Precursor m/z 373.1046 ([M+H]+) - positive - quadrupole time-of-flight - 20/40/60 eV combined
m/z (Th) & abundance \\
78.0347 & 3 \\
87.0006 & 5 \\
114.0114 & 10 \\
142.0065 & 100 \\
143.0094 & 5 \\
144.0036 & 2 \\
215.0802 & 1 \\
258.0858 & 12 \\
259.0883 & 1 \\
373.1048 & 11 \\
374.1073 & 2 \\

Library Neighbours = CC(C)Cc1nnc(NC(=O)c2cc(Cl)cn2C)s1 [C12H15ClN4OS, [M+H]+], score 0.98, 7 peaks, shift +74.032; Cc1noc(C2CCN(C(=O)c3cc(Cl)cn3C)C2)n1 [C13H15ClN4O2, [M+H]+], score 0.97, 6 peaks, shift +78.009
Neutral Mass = 372.0965
Candidate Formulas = C13H19F3N2O5S (+1.7 ppm), C16H16ClF3N4O (+2.3 ppm), C24H14F2O2 (+3.1 ppm), C10H18ClFN6O6 (+3.5 ppm), C16H21F5S2 (-8.5 ppm); 149 CHNOPSFCl formulas within 10 ppm
Formula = C16H16ClF3N4O
Fragments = 142.0065 C6H5ClNO+
Smiles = Cn1cc(Cl)cc1C(=O)N1CCN(c2ccc(C(F)(F)F)cn2)CC1
Name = 1-(4-chloro-1-methyl-1H-pyrrole-2-carbonyl)-4-[5-(trifluoromethyl)pyridin-2-yl]piperazine
